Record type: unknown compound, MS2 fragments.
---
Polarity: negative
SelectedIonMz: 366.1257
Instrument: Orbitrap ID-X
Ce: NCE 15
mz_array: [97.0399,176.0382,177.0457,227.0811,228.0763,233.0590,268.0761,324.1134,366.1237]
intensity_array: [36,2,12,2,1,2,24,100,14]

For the [M-H]- case the neutral comes to 366.1257 + 1.0073 = 367.1330 Da.
Of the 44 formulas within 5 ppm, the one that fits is C20H18FN3O3 (-0.7 ppm, RDBE 13).
So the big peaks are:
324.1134 C18H15FN3O2-, loss of C2H2O
97.0399 C4H5N2O-, loss of C16H12FNO2
Our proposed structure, Cc1cc(NC(=O)C(Cc2ccccc2)NC(=O)c2ccc(F)cc2)no1, matches the formula C20H18FN3O3.
